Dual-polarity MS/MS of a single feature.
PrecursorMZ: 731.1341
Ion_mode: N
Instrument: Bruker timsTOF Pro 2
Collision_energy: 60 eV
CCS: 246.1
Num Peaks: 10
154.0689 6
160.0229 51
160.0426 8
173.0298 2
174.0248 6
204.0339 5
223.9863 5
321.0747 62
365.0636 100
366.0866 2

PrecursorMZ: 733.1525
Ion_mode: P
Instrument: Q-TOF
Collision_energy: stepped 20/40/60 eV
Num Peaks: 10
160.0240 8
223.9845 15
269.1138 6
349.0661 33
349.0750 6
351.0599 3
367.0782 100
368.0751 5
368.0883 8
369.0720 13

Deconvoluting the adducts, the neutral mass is 366.0707 from 731.1341 as [2M-H]-; 366.0726 from 733.1525 as [2M+H]+.
formula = C16H18N2O4S2
fragments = from the [2M-H]- precursor, 365.0636 C16H17N2O4S2-; 204.0339 C7H10NO4S-; 160.0426 C6H10NO2S-; 160.0229 C9H6NS-
smiles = c1sc(-c2ccccc2)nc1S(=O)(=O)N1CCCC(CC(=O)O)C1
name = 2-{1-[(2-phenyl-1,3-thiazol-4-yl)sulfonyl]piperidin-3-yl}acetic acid
